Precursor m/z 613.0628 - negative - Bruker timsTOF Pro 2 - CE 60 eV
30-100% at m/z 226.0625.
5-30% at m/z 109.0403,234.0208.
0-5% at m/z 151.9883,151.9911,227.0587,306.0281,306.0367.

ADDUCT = [2M-H]-
NEUTRAL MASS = 307.0360
FORMULA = C13H10ClN3O4
FRAGMENTS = 226.0625 C12H8N3O2-; 151.9911 C7H3ClNO-; 109.0403 C5H5N2O-
RDBE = 10
GROUPS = carboxylic acid; amide; benzene ring; aryl chloride
SMILES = Cn1nc(C(=O)Nc2cc(Cl)cc(C(=O)O)c2)ccc1=O
